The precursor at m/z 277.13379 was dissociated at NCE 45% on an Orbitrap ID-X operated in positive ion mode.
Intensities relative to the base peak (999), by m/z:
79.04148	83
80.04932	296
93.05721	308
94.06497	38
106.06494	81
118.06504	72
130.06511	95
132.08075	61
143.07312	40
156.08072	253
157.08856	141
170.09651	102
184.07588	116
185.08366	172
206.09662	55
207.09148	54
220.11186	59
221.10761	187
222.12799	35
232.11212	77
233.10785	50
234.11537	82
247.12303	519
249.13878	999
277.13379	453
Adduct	[M+H]+
Formula	C18H16N2O
Smiles	O=C1C(=Cc2ccncc2)CCCC1=Cc1ccncc1
Name	SC66
